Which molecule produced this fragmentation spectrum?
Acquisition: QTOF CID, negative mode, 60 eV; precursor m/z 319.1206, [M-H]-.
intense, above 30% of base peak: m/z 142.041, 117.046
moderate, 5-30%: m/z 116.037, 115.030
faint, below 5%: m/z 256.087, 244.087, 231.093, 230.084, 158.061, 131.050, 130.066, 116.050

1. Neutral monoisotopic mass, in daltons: 320.1273
2. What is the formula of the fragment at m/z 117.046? C7H5N2-
3. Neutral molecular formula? C18H16N4O2
4. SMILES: c1cccc2c1CN(C(=O)c1ccc3cc[nH]c3n1)C(C(N)=O)C2
